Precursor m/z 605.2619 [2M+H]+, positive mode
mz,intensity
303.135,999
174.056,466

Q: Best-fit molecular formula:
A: C16H18N2O4
Q: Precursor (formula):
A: C32H37N4O8+
Q: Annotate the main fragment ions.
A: 303.135 C16H19N2O4+; 174.056 C10H8NO2+
Q: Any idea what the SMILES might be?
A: CC1(C(=O)O)CCN(C(=O)c2ccc3c(c2)CCC(=O)N3)C1
Q: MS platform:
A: Bruker timsTOF Pro 2
Q: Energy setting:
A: 40 eV
Q: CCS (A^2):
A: 227.1
